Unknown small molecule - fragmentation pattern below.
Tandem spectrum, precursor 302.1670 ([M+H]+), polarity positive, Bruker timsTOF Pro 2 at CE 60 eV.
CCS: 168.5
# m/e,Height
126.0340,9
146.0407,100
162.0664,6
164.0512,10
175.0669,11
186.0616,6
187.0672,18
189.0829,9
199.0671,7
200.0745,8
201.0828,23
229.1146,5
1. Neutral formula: C17H20FN3O
2. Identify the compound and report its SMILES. C(=O)(NCC)C1CCCN(c2ccc3ccc(F)cc3n2)C1
